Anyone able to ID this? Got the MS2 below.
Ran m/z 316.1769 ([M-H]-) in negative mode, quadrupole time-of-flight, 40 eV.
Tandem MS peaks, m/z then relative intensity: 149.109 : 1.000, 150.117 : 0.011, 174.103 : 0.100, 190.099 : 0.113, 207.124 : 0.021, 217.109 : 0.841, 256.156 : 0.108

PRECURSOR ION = C16H22N5O2-
FORMULA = C16H23N5O2
GROUPS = amide; pyrazole
SMILES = CC(=O)NC(C)(C)c1noc(-c2cc(C3CCCCC3)n[nH]2)n1
